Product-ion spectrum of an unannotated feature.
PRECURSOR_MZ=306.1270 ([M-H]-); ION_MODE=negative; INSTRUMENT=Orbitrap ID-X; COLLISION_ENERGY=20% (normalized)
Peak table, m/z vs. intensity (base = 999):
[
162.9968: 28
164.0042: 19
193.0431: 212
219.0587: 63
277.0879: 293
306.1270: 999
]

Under [M-H]-, neutral M equals 306.1270 + 1.0073 = 307.1343 Da.
Formula: C15H21N3O2S, -3.8 ppm, RDBE 7 (one of 16 candidates at 5 ppm).
Assign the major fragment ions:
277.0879 C13H15N3O2S-, loss of C2H5
219.0587 C11H11N2OS-, loss of morpholine (C4H9NO)
193.0431 C9H9N2OS-, loss of C6H11NO
Identified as Fabomotizole (C15H21N3O2S); SMILES: CCOc1ccc2nc(SCCN3CCOCC3)[nH]c2c1
Class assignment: Organoheterocyclic compounds > Benzimidazoles
